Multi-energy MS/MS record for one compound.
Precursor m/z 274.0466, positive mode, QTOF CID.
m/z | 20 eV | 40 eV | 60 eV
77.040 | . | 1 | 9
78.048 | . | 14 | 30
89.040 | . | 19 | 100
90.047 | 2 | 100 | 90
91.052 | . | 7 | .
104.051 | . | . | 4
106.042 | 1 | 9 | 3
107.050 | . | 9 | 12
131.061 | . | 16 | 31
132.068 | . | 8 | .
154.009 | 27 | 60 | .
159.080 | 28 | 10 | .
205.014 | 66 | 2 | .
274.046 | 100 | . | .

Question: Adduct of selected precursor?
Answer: [M+H]+
Question: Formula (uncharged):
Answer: C10H9F2N3O2S
Question: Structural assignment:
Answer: O=S(=O)(c1ccc(Cn2cncn2)cc1)C(F)F
Question: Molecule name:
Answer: 1-[(4-difluoromethanesulfonylphenyl)methyl]-1H-1,2,4-triazole
